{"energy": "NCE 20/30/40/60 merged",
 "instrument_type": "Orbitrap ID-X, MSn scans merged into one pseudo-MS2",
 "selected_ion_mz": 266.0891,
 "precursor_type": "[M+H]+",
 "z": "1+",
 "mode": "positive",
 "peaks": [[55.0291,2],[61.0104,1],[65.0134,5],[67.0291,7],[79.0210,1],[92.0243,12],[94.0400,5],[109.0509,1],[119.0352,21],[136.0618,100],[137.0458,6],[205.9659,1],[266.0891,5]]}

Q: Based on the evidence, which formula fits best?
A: C10H11N5O4
Q: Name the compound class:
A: Purines and purine derivatives
Q: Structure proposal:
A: Nc1ncnc2c1ncn2C(C=O)OC(C=O)CO
Q: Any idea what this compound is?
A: Adenosine dialdehyde
